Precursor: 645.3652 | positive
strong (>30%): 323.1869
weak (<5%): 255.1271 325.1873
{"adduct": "[2M+H]+", "formula": "C19H22N4O", "smiles": "O=C(Nc1cccc(NC2CCCC2)c1)c1ccnc(C2CC2)n1", "instrument": "Bruker timsTOF Pro 2", "collision_energy": "20 eV", "ccs": "270.7"}
